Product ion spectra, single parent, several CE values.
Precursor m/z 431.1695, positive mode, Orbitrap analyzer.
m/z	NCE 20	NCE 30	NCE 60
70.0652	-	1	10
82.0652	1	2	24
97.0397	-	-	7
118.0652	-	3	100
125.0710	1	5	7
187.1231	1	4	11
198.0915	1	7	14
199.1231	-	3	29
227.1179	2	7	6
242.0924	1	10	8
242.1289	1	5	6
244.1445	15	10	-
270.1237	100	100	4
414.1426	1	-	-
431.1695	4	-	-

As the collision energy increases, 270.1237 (C15H16N3O2+) gives way to 118.0652 (C8H8N+) as the dominant ion.
Question: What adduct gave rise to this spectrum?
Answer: [M+H]+
Question: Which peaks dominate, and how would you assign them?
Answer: 270.1237 C15H16N3O2+, 244.1445 C14H18N3O+, 242.0924 C13H12N3O2+, 199.1231 C13H15N2+, 198.0915 C13H12NO+, 187.1231 C12H15N2+, 118.0652 C8H8N+, 82.0652 C5H8N+
Question: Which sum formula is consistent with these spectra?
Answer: C22H21F3N4O2
Question: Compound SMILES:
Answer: Cc1cccc(C2=NC3(CCN(C(=O)Nc4ccccc4C(F)(F)F)CC3)NC2=O)c1
